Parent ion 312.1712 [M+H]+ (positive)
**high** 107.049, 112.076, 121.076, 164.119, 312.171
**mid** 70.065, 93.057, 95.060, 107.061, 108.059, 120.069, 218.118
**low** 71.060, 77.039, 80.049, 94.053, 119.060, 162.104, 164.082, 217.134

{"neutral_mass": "311.1634", "candidate_formulas": "C13H24F3N3S (-1.2 ppm), C9H23FN7O2P (+1.4 ppm), C18H21N3O2 (+1.8 ppm), C15H25ClF3N (+3.7 ppm), C13H27FNO4P (-7.2 ppm); 26 CHNOPSFCl formulas within 10 ppm", "formula": "C18H21N3O2", "fragments": "218.118 C13H16NO2+, 164.119 C9H14N3+, 121.076 C7H9N2+, 112.076 C6H10NO+, 108.059 C7H8O+, 107.061 C6H7N2+, 107.049 C7H7O+, 93.057 C6H7N+", "smiles": "O=C(CCc1ccc(O)cc1)N1CCN(c2ccncc2)CC1", "instrument": "Bruker timsTOF Pro 2", "collision_energy": "40 eV", "ccs": "168.4"}
